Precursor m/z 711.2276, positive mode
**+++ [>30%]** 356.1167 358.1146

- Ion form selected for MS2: [2M+H]+
- what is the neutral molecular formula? C16H19ClFN3O3
- Instrument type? Bruker timsTOF Pro 2
- Which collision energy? 20 eV
- Collision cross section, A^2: 242.0
